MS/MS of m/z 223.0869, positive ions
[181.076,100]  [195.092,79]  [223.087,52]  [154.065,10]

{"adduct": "[M+H-H2O]+", "formula": "C14H12N2O2", "fragments": "195.092 C13H11N2+; 181.076 C12H9N2+", "class": "Alkaloids and derivatives / Harmala alkaloids", "np_class": "Alkaloids / Tryptophan alkaloids / Carboline alkaloids", "smiles": "O=C(O)CCc1nccc2c1[nH]c1ccccc12", "name": "3-(9H-pyrido(3,4-b)indol-1-yl)propanoic acid", "main_family": "Simaroubaceae", "instrument": "Orbitrap ID-X", "collision_energy": "NCE 45"}
